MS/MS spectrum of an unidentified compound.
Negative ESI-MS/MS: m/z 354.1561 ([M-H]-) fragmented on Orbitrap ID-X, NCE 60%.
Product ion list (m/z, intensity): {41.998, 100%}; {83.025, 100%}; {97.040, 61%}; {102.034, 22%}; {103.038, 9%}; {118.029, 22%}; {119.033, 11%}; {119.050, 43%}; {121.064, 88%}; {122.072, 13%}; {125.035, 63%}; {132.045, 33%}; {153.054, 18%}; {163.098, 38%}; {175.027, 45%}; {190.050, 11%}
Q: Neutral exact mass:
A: 355.1644
Q: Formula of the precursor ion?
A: C18H20N5O3-
Q: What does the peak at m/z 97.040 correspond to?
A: C4H5N2O-
Q: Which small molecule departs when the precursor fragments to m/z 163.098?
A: C10H9NO3
Q: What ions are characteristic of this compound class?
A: 41.998 = cyanate
Q: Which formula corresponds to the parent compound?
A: C18H21N5O3
Q: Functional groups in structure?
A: amide; methoxy; benzene ring
Q: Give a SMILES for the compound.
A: C1(c2nnc3n2CCN(C(=O)CNC(=O)c2ccccc2OC)C3)CC1
